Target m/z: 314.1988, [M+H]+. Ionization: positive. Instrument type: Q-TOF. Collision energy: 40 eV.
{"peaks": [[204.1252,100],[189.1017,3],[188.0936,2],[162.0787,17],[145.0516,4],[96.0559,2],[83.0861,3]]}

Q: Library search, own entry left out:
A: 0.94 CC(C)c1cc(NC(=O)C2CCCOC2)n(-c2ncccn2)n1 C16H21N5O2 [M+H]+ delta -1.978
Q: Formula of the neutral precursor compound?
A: C17H23N5O
Q: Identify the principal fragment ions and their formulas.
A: 204.1252 C10H14N5+; 162.0787 C7H8N5+; 145.0516 C7H5N4+
Q: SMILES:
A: c1(C(C)C)cc(NC(=O)C2CC(C)(C)C2)n(-c2ncccn2)n1
